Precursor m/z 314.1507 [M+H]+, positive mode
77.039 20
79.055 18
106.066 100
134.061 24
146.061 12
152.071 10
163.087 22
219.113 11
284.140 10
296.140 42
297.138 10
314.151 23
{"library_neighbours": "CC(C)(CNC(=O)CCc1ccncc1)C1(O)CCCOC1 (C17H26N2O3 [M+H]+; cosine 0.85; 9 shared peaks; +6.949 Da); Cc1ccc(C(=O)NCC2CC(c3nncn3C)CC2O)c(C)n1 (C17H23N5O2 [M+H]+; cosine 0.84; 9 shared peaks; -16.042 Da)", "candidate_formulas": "C17H19N3O3 (+2.5 ppm), C17H19F4N (-6.2 ppm), C10H16FN9O2 (+7.4 ppm); 34 CHNOPSFCl formulas within 10 ppm", "formula": "C17H19N3O3", "precursor_ion": "C17H20N3O3+", "rdbe": "10", "smiles": "Cc1cnc(C(=O)NC2CCOC2c2ccc(=O)[nH]c2)cc1C", "instrument": "Bruker timsTOF Pro 2", "collision_energy": "20/40/60 eV combined", "ccs": "182.8"}
